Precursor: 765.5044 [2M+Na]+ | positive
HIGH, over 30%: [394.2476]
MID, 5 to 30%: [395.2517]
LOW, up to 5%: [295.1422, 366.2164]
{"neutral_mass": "371.2573", "formula": "C22H33N3O2", "fragments": "394.2476 C22H33N3NaO2+; 295.1422 C16H20N2NaO2+", "smiles": "O=C(CCCNC(=O)NC1CCCCC1)NCC1(c2ccccc2)CCC1", "instrument": "Bruker timsTOF Pro 2", "collision_energy": "60 eV", "ccs": "286.3"}
